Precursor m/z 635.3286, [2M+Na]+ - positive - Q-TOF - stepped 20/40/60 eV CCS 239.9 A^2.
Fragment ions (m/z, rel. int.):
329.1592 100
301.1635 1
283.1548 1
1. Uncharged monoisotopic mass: 306.1692
2. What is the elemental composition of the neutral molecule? C15H22N4O3
3. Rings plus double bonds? 7
4. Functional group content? amide; lactam; alcohol
5. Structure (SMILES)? Cc1nccnc1CCNC(=O)CN1CCCCC(O)C1=O
